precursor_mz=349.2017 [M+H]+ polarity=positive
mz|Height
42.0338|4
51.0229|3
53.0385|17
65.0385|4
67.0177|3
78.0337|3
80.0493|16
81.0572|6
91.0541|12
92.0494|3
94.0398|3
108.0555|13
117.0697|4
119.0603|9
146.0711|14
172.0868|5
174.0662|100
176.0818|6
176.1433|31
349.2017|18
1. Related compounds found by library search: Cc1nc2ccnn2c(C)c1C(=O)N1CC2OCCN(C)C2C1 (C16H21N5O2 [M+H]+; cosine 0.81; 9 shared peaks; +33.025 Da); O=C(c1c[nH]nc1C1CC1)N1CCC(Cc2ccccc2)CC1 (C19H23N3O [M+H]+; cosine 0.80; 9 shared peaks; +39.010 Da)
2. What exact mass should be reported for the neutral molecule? 348.1950
3. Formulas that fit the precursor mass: C21H24N4O (-1.7 ppm), C16H24F4N4 (+2.1 ppm), C20H28O5 (+2.2 ppm), C15H29ClF4N2 (-3.2 ppm), C18H33FOS2 (-3.6 ppm); 16 CHNOPSFCl formulas within 5 ppm
4. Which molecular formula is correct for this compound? C21H24N4O
5. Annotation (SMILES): Cc1nc2ccnn2c(C)c1C(=O)N1CCCC(c2ccccc2)CC1
6. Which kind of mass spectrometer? Orbitrap ID-X, MSn scans merged into one pseudo-MS2
7. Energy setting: merged NCE 20/30/40/45/60
